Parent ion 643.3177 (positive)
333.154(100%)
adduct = [2M+Na]+
neutral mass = 310.1641
formula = C14H22N4O4
rdbe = 6
instrument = Bruker timsTOF Pro 2
collision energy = 40 eV
ccs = 256.6
